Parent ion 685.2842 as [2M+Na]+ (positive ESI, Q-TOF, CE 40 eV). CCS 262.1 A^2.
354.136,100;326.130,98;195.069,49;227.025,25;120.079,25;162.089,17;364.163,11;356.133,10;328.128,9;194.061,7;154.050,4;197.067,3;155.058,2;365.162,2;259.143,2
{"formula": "C16H21N5OS", "fragments": "354.136 C16H21N5NaOS+, 194.061 C8H13NNaOS+, 162.089 C8H13NNaO+, 120.079 C6H11NNa+", "name": "2-{[1-(3-methylphenyl)-1H-1,2,3,4-tetrazol-5-yl]sulfanyl}-1-(4-methylpiperidin-1-yl)ethan-1-one", "smiles": "Cc1cccc(-n2nnnc2SCC(=O)N2CCC(C)CC2)c1"}
